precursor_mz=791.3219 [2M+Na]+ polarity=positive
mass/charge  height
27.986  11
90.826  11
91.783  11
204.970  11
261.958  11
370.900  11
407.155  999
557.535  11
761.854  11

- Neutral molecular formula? C19H23F3N2O3
- Fragment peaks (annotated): 407.155 C19H23F3N2NaO3+
- Instrument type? Bruker timsTOF Pro 2
- Which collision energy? 20 eV
- CCS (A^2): 265.8
